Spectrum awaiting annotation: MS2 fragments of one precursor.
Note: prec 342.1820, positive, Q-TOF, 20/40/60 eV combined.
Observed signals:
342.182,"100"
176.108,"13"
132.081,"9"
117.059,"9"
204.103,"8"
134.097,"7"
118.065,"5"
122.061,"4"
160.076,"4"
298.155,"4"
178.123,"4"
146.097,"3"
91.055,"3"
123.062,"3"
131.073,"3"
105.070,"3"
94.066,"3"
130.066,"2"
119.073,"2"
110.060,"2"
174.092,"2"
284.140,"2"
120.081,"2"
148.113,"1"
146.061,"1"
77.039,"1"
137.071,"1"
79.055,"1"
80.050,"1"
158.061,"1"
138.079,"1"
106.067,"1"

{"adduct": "[M+H]+", "neutral_mass": "341.1739", "precursor_ion": "C19H24N3O3+", "fragments": "204.103 C12H14NO2+, 176.108 C11H14NO+, 134.097 C9H12N+, 132.081 C9H10N+, 117.059 C8H7N+", "formula": "C19H23N3O3", "rdbe": "10", "groups": "amide, methoxy, aniline nitrogen, benzene ring, pyridine, morpholine", "smiles": "C1COCCN1c1cc(C(=O)NCc2ccnc(OC)c2)ccc1C"}
